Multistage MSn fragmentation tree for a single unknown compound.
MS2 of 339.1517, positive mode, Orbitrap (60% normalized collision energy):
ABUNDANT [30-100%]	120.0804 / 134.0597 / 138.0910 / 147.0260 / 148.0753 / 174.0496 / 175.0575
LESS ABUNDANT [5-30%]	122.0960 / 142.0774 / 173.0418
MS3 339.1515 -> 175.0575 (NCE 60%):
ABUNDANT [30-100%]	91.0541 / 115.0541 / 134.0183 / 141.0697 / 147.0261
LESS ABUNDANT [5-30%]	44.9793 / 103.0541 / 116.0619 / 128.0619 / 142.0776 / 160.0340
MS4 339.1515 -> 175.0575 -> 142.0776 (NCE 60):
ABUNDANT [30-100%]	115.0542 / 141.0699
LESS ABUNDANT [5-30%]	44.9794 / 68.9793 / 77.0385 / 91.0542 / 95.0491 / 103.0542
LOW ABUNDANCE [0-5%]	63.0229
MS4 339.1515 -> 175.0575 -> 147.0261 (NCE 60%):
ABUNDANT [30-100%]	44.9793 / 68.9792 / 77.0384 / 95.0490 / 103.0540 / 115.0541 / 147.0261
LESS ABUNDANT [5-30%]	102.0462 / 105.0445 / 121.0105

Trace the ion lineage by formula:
C20H23N2OS+ -(C9H12N2O)-> C11H11S+ -(HS)-> C11H10+
C20H23N2OS+ -(C9H12N2O)-> C11H11S+ -(C2H4)-> C9H7S+
Selected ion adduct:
[M+H]+
What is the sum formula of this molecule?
C20H22N2OS
Enter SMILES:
CC(Cc1csc2ccccc12)NC(=O)c1cccc(N(C)C)c1
